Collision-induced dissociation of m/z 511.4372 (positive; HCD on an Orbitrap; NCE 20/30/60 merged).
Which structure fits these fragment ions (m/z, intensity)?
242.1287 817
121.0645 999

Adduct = [M]+
Formula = C32H55N4O+
Name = thonzonium
Smiles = CCCCCCCCCCCCCCCC[N+](C)(C)CCN(Cc1ccc(OC)cc1)c1ncccn1
